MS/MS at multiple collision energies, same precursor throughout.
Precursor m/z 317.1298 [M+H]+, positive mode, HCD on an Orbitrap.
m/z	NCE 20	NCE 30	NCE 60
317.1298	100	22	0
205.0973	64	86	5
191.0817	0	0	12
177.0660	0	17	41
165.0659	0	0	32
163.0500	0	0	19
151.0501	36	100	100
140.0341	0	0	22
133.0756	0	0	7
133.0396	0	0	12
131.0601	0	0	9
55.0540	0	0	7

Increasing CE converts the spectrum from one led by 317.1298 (C17H18FN2O3+) to one led by 151.0501 (C7H7N2O2+).
FRAGMENTS: 205.0973 C11H13N2O2+, 191.0817 C10H11N2O2+, 177.0660 C9H9N2O2+, 165.0659 C8H9N2O2+, 163.0500 C8H7N2O2+, 151.0501 C7H7N2O2+, 133.0396 C7H5N2O+
FORMULA: C17H17FN2O3
SMILES: O=C(O)c1ccc(N2CCC(Oc3ccc(F)cc3)CC2)nc1
NAME: 6-[4-(4-fluorophenoxy)piperidin-1-yl]pyridine-3-carboxylic acid
